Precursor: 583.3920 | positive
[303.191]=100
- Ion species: [2M+Na]+
- Elemental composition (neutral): C13H24N6O
- Major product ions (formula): 303.191 C13H24N6NaO+
- Which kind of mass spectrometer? Bruker timsTOF Pro 2
- CE: 20 eV
- CCS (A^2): 245.3
